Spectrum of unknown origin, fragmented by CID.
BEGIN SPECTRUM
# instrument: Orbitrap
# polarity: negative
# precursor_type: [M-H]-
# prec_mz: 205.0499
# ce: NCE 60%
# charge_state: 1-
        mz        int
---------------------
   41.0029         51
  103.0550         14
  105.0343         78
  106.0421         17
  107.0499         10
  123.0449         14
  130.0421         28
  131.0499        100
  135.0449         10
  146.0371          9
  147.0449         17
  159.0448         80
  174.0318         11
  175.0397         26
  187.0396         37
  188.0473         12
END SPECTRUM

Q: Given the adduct [M-H]-, what is the neutral mass? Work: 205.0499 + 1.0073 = 206.0572 Da.
Candidate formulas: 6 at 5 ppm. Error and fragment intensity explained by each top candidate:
C6H11ClN4O2 +0.6 ppm, 10%
C5H11N4O3P +1.5 ppm, 27%
C9H12F2OS -2.5 ppm, 50%
C12H11FS +3.0 ppm, 3%
C11H10O4 -3.6 ppm, 100%
The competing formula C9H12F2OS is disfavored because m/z 159.0448, explained by C11H10O4 as C10H7O2-, is not a subformula ion of it.
Going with C11H10O4 here - most fragments fit it, -3.6 ppm off, RDBE 7.
Diagnostic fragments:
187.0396 C11H7O3-, loss of water (H2O)
175.0397 C10H7O3-, loss of formaldehyde (CH2O)
159.0448 C10H7O2-, loss of CH2O2
131.0499 C9H7O-, loss of C2H2O3
130.0421 C9H6O-, loss of C2H3O3
Pieces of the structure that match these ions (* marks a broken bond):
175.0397 *c1cc2c(C)cc(O)cc2c(=O)o1
159.0448 *c1cc(C)c2cc(*)oc(=O)c2c1
Compound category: Phenylpropanoids and polyketides / Isocoumarins and derivatives
Assigned: 7-Hydroxy-3-(hydroxymethyl)-5-methylisochromen-1-one / C11H10O4 / Cc1cc(O)cc2c(=O)oc(CO)cc12
